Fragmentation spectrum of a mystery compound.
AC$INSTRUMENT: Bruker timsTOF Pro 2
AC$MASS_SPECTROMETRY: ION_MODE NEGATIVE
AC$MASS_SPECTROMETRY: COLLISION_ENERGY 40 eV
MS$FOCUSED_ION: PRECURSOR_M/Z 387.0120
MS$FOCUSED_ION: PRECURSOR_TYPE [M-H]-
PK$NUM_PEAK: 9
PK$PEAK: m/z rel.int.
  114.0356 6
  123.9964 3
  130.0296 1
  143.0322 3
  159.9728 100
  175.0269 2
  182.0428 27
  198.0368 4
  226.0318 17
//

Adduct [M-H]- -> M = 387.0120 + 1.0073 = 388.0193 Da
Mass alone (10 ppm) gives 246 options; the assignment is C16H12Cl2F2N2O3, error -0.1 ppm, RDBE 10.
Explained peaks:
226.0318 C10H6F2NO3-, loss of C6H5Cl2N
198.0368 C9H6F2NO2-, loss of C7H5Cl2NO
182.0428 C9H6F2NO-, loss of C7H5Cl2NO2
159.9728 C6H4Cl2N-, loss of C10H7F2NO3
123.9964 C6H3ClN-, loss of C10H8ClF2NO3
Compound: N-(2,5-dichlorophenyl)-2-{[4-(difluoromethoxy)phenyl]formamido}acetamide. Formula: C16H12Cl2F2N2O3. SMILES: O=C(CNC(=O)c1ccc(OC(F)F)cc1)Nc1cc(Cl)ccc1Cl.
